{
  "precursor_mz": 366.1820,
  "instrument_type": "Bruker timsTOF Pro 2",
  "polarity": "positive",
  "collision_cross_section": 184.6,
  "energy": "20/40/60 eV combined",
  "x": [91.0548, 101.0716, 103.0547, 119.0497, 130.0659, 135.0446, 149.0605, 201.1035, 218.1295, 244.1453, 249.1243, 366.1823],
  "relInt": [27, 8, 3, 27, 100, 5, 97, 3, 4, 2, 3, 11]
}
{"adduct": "[M+H]+", "formula": "C21H23N3O3", "groups": "urea; benzene ring; indole", "smiles": "c12ccc(C(C)NC(=O)N(CC)Cc3ccc4[nH]ccc4c3)cc1OCO2"}
